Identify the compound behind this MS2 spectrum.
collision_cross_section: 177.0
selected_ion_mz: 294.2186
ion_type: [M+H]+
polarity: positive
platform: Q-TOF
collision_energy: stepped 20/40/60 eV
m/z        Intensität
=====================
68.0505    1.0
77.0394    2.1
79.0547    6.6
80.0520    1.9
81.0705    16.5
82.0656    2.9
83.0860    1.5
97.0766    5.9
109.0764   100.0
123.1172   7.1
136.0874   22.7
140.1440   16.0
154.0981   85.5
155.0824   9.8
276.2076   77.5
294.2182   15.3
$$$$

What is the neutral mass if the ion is [M+H]+? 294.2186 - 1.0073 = 293.2113 Da.
At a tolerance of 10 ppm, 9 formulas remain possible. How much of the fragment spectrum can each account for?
C13H28FN3O3 -0.5 ppm, 27%
C9H27N9S +1.1 ppm, 17%
C16H27N3O2 +3.4 ppm, 99%
C9H24FN9O +8.7 ppm, 36%
Consensus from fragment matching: C16H27N3O2 (+3.4 ppm error, RDBE 5).
Identify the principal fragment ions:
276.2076 C16H26N3O+, loss of water (H2O)
154.0981 C7H12N3O+, loss of C9H16O
140.1440 C9H18N+, loss of C7H10N2O2
136.0874 C7H10N3+, loss of C9H18O2
123.1172 C9H15+, loss of C7H13N3O2
109.0764 C6H9N2+, loss of C10H19NO2
81.0705 C6H9+, loss of C10H19N3O2
Cleaved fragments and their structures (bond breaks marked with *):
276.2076 *CC(C)(NC(=O)Cn1nc(C)cc1C)C1CCCCC1
154.0981 *NC(=O)Cn1nc(C)cc1C
140.1440 *CC(C)(N*)C1CCCCC1
123.1172 *CC(*)(C)C1CCCCC1
Assigned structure Cc1cc(C)n(CC(=O)NC(C)(CO)C2CCCCC2)n1; molecular formula C16H27N3O2.
